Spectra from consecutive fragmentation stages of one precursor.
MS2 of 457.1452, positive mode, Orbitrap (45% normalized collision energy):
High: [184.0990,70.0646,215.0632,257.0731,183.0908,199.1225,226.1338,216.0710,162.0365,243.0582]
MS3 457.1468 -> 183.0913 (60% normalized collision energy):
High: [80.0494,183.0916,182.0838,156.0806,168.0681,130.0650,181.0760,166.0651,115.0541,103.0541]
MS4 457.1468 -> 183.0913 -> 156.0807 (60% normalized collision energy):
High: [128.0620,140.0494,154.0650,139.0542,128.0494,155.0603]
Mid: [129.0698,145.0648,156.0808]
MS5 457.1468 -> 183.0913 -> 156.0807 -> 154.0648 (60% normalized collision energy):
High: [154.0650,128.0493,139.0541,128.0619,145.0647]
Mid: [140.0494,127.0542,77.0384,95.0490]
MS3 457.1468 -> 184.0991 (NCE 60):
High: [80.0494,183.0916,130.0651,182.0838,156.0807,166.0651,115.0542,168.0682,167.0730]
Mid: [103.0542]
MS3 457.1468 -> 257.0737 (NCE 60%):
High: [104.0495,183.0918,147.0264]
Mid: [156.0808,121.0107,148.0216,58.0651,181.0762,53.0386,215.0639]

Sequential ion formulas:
C23H26ClN4O2S+ -(C9H13ClN2O)-> C14H13N2OS+
Which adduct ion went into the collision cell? [M+H]+
Formula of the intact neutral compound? C23H25ClN4O2S
Output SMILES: C1(SCC(=O)Nc2ccc(OC)c(Cl)c2)=NC2(CCN(C)CC2)N=C1c1ccccc1
